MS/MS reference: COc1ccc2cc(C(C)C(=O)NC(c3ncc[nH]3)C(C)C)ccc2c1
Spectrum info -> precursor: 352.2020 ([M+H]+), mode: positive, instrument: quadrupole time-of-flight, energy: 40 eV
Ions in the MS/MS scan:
69.045 20
81.045 36
82.053 25
108.069 81
123.093 999
153.071 40
154.078 47
155.086 32
170.073 130
185.097 844
